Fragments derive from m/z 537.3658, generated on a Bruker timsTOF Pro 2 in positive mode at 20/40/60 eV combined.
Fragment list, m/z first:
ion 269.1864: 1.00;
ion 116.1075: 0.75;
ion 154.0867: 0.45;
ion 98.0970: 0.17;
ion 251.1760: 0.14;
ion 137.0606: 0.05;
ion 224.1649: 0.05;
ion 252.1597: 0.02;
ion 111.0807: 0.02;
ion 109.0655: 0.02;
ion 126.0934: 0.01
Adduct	[2M+H]+
Formula	C14H24N2O3
Fragments	269.1864 C14H25N2O3+, 251.1760 C14H23N2O2+, 154.0867 C8H12NO2+, 116.1075 C6H14NO+, 98.0970 C6H12N+
Smiles	CC1CCN(C(=O)CCC2(C)CCC(=O)N2)CC1O
Name	5-[3-(3-hydroxy-4-methylpiperidin-1-yl)-3-oxopropyl]-5-methylpyrrolidin-2-one
